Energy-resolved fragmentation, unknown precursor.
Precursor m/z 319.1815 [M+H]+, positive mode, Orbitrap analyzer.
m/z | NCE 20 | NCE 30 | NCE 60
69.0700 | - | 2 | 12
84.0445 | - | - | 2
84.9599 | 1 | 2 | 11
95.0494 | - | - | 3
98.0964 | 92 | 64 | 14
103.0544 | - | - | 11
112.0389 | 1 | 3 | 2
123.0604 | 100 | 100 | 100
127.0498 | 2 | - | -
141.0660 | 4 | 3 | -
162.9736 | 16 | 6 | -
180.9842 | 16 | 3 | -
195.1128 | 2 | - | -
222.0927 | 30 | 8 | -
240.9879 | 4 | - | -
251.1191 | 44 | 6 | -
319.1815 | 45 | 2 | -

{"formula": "C18H23FN2O2", "smiles": "Cc1cccc(F)c1CNC(=O)C1CC(=O)N(C2CCCC2)C1"}
